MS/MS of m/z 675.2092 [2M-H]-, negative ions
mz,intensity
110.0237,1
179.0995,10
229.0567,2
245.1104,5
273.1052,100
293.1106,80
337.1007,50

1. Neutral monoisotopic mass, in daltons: 338.1078
2. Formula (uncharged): C16H16F2N2O4
3. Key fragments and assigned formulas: 337.1007 C16H15F2N2O4-, 293.1106 C15H15F2N2O2-, 179.0995 C10H12FN2-
4. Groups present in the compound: carboxylic acid, amide, tertiary amine, benzene ring, furan, aryl fluoride
5. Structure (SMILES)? CN(C)C(CNC(=O)c1cc(C(=O)O)co1)c1c(F)cccc1F
6. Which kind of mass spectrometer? Bruker timsTOF Pro 2
7. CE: 40 eV
8. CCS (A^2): 255.1
